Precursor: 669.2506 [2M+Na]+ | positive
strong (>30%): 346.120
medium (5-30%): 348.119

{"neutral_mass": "323.1304", "formula": "C15H21N3O3S", "instrument": "Bruker timsTOF Pro 2", "collision_energy": "20 eV", "ccs": "244.3"}
